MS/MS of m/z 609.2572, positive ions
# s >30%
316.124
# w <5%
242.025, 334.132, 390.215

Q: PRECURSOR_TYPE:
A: [2M+Na]+
Q: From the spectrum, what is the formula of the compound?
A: C15H17F2N3O
Q: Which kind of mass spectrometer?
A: Bruker timsTOF Pro 2
Q: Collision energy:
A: stepped 20/40/60 eV
Q: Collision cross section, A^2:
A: 290.5
